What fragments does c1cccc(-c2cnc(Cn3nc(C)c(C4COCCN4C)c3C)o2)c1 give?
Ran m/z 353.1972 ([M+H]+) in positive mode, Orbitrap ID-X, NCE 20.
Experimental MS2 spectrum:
58.065 42 C3H8N+
103.054 39
123.092 52 C7H11N2+
158.060 999 C10H8NO+
194.129 43 C10H16N3O+
195.137 138
215.118 48
280.145 160 C17H18N3O+
296.140 40 C17H18N3O2+
353.197 641 C20H25N4O2+
